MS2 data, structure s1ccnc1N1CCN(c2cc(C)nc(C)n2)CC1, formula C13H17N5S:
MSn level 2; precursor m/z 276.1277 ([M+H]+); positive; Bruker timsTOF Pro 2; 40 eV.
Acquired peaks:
- 150.103 | 100,
- 153.049 | 89,
- 123.092 | 22,
- 109.077 | 20,
- 127.033 | 13,
- 111.002 | 12,
- 122.084 | 11,
- 176.119 | 11
CCS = 166.8
